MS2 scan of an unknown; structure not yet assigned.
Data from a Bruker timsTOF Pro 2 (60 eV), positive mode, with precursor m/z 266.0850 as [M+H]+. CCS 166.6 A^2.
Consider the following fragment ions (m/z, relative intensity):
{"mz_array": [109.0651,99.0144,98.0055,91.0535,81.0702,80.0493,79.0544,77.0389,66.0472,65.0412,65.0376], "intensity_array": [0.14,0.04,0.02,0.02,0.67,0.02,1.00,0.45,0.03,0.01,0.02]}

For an [M+H]+ ion, the uncharged species has mass 266.0850 - 1.0073 = 265.0777 Da.
Formula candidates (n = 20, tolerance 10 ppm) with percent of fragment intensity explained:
C13H15NO3S +1.7 ppm, 100%
C8H10F3N5O2 -3.5 ppm, 100%
C10H13F2NO5 +5.8 ppm, 100%
Equally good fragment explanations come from C13H15NO3S and C8H10F3N5O2. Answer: C13H15NO3S, with +1.7 ppm error and RDBE 7.
Fragments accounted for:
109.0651 C7H9O+, loss of C6H7NO2S
99.0144 C4H5NS+, loss of C9H11O3
81.0702 C6H9+, loss of C7H7NO3S
79.0544 C6H7+, loss of C7H9NO3S
77.0389 C6H5+, loss of C7H11NO3S
Identified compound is methyl 5-{bicyclo[3.1.0]hexane-6-amido}thiophene-3-carboxylate; C13H15NO3S; COC(=O)c1csc(NC(=O)C2C3CCCC32)c1
